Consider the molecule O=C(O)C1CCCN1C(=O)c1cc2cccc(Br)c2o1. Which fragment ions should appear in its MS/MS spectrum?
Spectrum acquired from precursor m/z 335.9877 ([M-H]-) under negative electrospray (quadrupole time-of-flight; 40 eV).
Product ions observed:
m/z           intensidade % atribuição
78.9189       93            Br-
116.0266      5             C8H4O-
116.0508      9             C8H6N-
117.0341      2             C8H5O-
132.0459      4             C8H6NO-
144.0217      2             C9H4O2-
184.0741      3
194.9451      22            C8H4BrO-
212.0718      100           C13H10NO2-
234.9758      4
291.9982      39            C13H11BrNO2-
Collision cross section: 172.6
